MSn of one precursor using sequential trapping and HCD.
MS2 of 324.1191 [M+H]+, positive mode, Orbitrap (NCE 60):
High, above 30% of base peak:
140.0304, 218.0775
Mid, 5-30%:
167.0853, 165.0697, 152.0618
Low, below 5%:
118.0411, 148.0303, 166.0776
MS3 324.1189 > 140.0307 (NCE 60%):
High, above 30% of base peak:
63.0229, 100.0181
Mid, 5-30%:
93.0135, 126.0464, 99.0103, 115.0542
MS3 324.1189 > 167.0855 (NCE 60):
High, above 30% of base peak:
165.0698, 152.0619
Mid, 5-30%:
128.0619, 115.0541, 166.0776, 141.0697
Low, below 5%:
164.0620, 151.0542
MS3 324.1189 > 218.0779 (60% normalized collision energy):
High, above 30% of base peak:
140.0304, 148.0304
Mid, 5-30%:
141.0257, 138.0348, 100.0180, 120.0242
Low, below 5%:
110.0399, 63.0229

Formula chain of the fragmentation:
C20H16F2NO+ -(C13H12O)-> C7H4F2N+
C20H16F2NO+ -(C7H5F2NO)-> C13H11+
C20H16F2NO+ -(C7H6O)-> C13H10F2N+
Formula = C20H15F2NO
Smiles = O=C(Nc1c(F)cccc1F)C(c1ccccc1)c1ccccc1
